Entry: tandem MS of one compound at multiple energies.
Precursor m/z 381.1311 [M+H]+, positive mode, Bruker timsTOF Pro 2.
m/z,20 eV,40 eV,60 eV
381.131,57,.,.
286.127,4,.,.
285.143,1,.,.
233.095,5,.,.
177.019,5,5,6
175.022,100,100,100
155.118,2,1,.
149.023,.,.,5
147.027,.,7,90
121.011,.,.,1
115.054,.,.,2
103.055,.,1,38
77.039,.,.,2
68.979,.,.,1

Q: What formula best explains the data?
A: C18H24N2O3S2
Q: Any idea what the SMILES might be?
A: Cc1ccc2sc(C(=O)N3CCCCC3CCNS(C)(=O)=O)cc2c1
